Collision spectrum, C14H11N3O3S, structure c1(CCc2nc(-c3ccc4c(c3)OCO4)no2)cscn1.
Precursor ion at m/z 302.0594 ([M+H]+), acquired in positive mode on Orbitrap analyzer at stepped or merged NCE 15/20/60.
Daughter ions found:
strong (>30%): 112.0212 140.0163
medium (5-30%): 62.0182 85.0103 98.0056 116.0162
weak (<5%): 302.0602
